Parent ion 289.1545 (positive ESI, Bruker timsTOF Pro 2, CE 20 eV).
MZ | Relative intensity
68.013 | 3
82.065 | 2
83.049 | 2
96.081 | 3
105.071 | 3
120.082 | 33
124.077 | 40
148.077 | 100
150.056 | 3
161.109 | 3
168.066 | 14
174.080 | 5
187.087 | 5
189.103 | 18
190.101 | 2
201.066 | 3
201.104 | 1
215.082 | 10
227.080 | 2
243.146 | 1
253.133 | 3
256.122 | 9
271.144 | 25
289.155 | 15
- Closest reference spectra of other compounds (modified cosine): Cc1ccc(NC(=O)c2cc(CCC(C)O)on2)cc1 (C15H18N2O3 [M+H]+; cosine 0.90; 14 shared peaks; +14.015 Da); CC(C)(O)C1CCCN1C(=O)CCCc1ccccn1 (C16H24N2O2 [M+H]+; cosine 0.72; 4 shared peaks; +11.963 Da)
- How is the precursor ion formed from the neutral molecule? [M+H]+
- Formula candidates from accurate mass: C16H20N2O3 (-0.6 ppm), C11H21ClN6O (+2.4 ppm), C10H21N6O2P (+3.0 ppm), C14H17FN6 (-9.2 ppm); 21 CHNOPSFCl formulas within 10 ppm
- Neutral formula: C16H20N2O3
- Identify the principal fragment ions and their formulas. 271.144 C16H19N2O2+, 256.122 C15H16N2O2+, 215.082 C12H11N2O2+, 189.103 C11H13N2O+, 168.066 C8H10NO3+, 148.077 C9H10NO+, 124.077 C7H10NO+, 120.082 C8H10N+
- Translate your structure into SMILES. Cc1ccc(NC(=O)c2cc(CCC(C)O)on2)c(C)c1
- Compound: N-(2,4-dimethylphenyl)-5-(3-hydroxybutyl)-1,2-oxazole-3-carboxamide
